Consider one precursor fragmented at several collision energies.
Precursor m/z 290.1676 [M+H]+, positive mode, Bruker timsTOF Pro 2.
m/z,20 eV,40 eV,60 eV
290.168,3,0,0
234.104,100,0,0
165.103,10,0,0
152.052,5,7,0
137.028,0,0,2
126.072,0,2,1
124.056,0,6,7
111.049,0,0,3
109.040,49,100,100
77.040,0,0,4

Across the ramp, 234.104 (C12H13FN3O+) is the base peak at the low end and 109.040 (C5H5N2O+) at the high end.
fragments	234.104 C12H13FN3O+, 109.040 C5H5N2O+
formula	C16H20FN3O
smiles	Cc1cc(C(=O)N(C)c2ccccc2F)nn1C(C)(C)C
